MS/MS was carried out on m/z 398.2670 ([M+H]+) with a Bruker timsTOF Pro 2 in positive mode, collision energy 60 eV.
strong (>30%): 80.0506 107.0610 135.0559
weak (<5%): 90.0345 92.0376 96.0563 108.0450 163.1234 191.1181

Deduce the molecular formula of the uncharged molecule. C21H31N7O. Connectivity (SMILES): CCC(C)n1ncc(C(=O)N2CCC(N(C)Cc3nccc(N)n3)C2)c1C1CC1.
